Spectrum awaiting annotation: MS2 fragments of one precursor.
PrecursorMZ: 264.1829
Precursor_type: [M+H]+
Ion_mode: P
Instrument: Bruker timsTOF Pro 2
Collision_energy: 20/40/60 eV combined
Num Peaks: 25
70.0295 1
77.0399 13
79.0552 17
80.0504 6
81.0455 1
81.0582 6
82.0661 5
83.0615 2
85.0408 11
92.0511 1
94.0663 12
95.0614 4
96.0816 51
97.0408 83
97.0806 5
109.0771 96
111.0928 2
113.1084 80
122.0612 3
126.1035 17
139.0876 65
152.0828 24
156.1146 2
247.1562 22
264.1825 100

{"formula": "C13H21N5O", "groups": "primary amine, urea, pyrrolidine, pyrazole", "smiles": "Cn1nccc1CCNC(=O)N1CC2CCC2(N)C1", "name": "rac-(1R,5S)-1-amino-N-[2-(1-methyl-1H-pyrazol-5-yl)ethyl]-3-azabicyclo[3.2.0]heptane-3-carboxamide"}
